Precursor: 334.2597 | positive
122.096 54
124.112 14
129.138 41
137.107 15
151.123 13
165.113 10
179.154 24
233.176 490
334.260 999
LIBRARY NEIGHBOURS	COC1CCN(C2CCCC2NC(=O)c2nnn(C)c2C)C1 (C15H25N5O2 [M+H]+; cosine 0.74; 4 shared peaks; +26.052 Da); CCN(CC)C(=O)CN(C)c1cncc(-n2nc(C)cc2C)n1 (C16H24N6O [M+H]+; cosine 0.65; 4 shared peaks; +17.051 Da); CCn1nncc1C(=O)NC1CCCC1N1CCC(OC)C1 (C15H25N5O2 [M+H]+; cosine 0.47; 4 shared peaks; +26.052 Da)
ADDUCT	[M+H]+
CANDIDATE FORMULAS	C18H39NS2 (+0.1 ppm), C18H31N5O (-1.3 ppm), C17H35NO5 (+2.7 ppm), C15H32FN5O2 (-4.7 ppm)
FORMULA	C18H31N5O
FRAGMENTS	233.176 C13H21N4+; 129.138 C7H17N2+; 122.096 C8H12N+
GROUPS	secondary amine; tertiary amine; piperidine
SMILES	c1c(CN2CCC(NC3CCOCC3)CC2)nnn1C1CCCC1
INSTRUMENT	Orbitrap ID-X
COLLISION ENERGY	20% (normalized)
